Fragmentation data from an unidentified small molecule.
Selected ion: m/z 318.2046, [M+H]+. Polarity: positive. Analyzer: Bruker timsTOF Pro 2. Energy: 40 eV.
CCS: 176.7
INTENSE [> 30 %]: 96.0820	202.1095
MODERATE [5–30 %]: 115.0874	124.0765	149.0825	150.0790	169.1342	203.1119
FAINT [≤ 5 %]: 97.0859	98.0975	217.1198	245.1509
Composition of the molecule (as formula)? C15H23N7O
Functional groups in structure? amide; tertiary amine; aniline nitrogen; piperidine; pyrimidine
Structure, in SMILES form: Cc1cc(NC2CCN(CC(=O)N(C)C)CC2)n2ncnc2n1
